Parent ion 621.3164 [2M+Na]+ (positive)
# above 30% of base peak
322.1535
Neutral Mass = 299.1634
Formula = C17H21N3O2
Fragments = 322.1535 C17H21N3NaO2+
Rdbe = 9
Instrument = Bruker timsTOF Pro 2
Collision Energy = 20/40/60 eV combined
Ccs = 241.4
